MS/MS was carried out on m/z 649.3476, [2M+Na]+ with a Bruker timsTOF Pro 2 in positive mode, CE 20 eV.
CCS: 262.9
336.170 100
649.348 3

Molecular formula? C18H23N3O2. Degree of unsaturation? 9.
